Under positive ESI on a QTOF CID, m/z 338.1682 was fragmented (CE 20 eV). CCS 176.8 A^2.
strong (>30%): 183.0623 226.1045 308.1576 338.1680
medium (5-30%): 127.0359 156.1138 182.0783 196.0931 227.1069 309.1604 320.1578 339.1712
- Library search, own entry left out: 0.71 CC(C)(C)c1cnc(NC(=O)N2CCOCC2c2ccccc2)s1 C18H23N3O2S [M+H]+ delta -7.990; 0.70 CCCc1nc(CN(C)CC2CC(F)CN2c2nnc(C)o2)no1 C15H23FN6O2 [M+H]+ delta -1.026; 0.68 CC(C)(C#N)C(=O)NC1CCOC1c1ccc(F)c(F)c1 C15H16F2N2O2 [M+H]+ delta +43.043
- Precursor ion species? [M+H]+
- Molecular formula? C17H21F2N3O2
- Neutral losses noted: CH2O (formaldehyde) to 308.1576
- Functional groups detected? amide; secondary amine; nitrile; benzene ring; aryl fluoride
- Connectivity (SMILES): CC(NC1CCOC1c1ccc(F)c(F)c1)C(=O)N(C)CCC#N
